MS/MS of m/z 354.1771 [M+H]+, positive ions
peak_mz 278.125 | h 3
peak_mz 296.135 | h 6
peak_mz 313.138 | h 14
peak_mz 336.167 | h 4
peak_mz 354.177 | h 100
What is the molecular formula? C15H23N5O5. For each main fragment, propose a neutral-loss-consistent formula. 336.167 C15H22N5O4+; 313.138 C12H19N5O5+; 296.135 C12H18N5O4+. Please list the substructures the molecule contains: alcohol, imidazole, pyrimidine. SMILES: c1(=O)[nH]c(=O)n(C)c2nc(NCC(C)O)n(CC(O)COCC=C)c12. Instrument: Orbitrap ID-X. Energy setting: 20% (normalized).
